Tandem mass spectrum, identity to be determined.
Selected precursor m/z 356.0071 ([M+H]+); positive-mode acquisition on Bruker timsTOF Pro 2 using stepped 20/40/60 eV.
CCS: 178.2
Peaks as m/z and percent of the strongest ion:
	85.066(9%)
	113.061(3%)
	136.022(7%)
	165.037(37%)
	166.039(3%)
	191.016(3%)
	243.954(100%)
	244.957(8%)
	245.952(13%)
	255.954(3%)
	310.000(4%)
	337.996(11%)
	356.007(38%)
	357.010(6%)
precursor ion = C13H15BrN3O2S+
formula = C13H14BrN3O2S
rdbe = 8
groups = amide; thiophene; pyrazole; aryl bromide
smiles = O=C(Nc1cc(-c2ccc(Br)s2)n[nH]1)C1CCOCC1
